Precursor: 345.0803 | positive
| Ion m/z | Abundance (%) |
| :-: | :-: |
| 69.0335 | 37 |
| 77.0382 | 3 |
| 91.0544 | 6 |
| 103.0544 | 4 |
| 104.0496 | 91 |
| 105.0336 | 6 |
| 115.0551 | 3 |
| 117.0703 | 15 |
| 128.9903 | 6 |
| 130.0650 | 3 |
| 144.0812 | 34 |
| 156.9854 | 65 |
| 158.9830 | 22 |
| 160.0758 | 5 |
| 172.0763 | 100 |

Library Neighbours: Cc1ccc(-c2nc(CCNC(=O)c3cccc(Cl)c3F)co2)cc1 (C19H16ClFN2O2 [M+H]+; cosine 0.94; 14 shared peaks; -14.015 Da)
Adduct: [M+H]+
Formula: C18H14ClFN2O2
Fragments: 160.0758 C10H10NO+, 156.9854 C7H3ClFO+, 144.0812 C10H10N+, 128.9903 C6H3ClF+, 105.0336 C7H5O+, 77.0382 C6H5+
Diagnostic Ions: 105.0336 = benzoyl, 77.0382 = phenyl
Smiles: O=C(NCCc1coc(-c2ccccc2)n1)c1cccc(Cl)c1F
Instrument: Bruker timsTOF Pro 2
Collision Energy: 40 eV
Ccs: 177.1
